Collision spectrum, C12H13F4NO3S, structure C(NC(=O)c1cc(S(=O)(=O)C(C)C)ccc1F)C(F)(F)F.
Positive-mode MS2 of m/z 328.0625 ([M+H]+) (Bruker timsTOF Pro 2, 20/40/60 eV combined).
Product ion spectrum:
[
328.0630:19 "C12H14F4NO3S+"
286.0162:100 "C9H8F4NO3S+"
268.0056:57 "C9H6F4NO2S+"
247.9995:20
221.0465:15
201.0403:20
179.0043:10
169.9840:20
141.9890:11
123.0246:13
122.0168:31
94.0220:12
]
Ion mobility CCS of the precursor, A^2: 169.6
